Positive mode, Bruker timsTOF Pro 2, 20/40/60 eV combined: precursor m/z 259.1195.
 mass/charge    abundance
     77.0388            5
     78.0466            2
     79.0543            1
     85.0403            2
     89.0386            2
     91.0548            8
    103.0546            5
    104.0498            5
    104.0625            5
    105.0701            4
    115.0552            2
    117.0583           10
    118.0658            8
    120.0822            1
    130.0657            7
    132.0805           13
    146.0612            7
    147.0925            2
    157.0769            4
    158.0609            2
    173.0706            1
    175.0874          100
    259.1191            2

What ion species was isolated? [M+H]+. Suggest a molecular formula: C13H14N4O2. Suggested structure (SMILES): Cc1noc(CNc2ccc3c(c2)C(=O)NCC3)n1.
